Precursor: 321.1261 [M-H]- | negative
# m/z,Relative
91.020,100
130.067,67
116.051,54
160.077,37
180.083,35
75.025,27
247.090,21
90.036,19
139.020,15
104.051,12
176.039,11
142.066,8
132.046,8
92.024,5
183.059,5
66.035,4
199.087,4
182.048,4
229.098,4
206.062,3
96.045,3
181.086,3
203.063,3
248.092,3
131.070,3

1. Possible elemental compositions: C8H21ClF2N6O3 (+0.6 ppm), C16H19FN2O4 (+1.5 ppm), C10H23N6O2PS (-2.2 ppm), C19H18F4 (-3.4 ppm), C13H19N6O2P (+8.3 ppm); 46 CHNOPSFCl formulas within 10 ppm
2. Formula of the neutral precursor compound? C16H19FN2O4
3. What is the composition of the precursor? C16H18FN2O4-
4. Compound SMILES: O=C(O)C1CCCN1C(=O)c1ccc(N2CCOCC2)c(F)c1
5. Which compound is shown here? (2R)-1-[3-fluoro-4-(morpholin-4-yl)benzoyl]pyrrolidine-2-carboxylic acid
6. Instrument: Bruker timsTOF Pro 2
7. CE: 60 eV
8. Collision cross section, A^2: 183.5
